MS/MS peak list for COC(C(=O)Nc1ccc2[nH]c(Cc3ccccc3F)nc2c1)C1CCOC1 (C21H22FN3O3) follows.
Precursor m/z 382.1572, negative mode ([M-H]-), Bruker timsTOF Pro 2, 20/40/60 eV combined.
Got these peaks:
[382.1568,100]
[362.1511,68]
[219.0804,40]
[300.1141,8]
[246.0678,8]
[230.0729,5]
[287.1189,5]
[276.0777,4]
[259.0746,3]
[337.1661,2]
Collision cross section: 215.1
